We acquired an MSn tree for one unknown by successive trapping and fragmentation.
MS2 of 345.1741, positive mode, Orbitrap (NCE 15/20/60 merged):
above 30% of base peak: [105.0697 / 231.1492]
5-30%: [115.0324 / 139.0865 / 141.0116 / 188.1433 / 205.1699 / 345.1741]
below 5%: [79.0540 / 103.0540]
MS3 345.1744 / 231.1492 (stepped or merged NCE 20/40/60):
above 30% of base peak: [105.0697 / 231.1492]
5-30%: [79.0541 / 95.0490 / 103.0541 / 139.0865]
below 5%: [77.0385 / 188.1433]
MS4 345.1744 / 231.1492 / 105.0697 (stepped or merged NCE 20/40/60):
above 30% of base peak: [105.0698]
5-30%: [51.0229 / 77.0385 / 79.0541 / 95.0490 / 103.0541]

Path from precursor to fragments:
C18H25N4OS+, minus C4H6N2S gives C14H19N2O+, minus C6H10N2O gives C8H9+
- Determine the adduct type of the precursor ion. [M+H]+
- Formula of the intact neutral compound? C18H24N4OS
- Which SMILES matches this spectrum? Cc1cnc(NC(=O)NC2CCN(CCc3ccccc3)CC2)s1
